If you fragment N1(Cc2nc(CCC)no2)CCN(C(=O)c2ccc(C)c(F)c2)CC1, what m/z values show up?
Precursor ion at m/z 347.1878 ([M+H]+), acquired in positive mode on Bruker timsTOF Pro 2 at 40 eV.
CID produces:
109.045 | 74
137.040 | 999
180.083 | 104
206.098 | 33
235.125 | 159
